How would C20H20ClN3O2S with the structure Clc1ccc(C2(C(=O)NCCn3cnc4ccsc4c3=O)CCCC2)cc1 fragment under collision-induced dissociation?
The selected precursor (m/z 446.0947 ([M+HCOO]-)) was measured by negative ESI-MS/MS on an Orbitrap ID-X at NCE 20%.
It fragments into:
400.0886 [81] "C20H19ClN3O2S-"
150.9964 [100] "C8H4ClO-"
44.9977 [24]
